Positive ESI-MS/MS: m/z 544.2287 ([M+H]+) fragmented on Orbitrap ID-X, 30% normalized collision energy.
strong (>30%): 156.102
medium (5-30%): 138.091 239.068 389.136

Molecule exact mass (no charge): 543.2208
Formulas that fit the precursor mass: C28H32ClF2N5O2 (+0.3 ppm), C19H35ClFN7O8 (-1.0 ppm), C28H31F6NO3 (+1.1 ppm), C25H38NO10P (-3.5 ppm); 187 CHNOPSFCl formulas within 5 ppm
Which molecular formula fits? C28H31F6NO3
Exercise: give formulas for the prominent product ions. 389.136 C22H20F3O3+; 239.068 C13H10F3O+; 156.102 C8H14NO2+; 138.091 C8H12NO+
Groups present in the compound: carboxylic acid; tertiary amine; benzene ring; piperidine; pyrrolidine; trifluoromethyl
Can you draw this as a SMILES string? CC(c1ccc2ccc(OC3CCC(C(F)(F)F)CC3)c(C(F)(F)F)c2c1)N1C2CCC1CC(C(=O)O)C2
Give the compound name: Autotaxin modulator 1
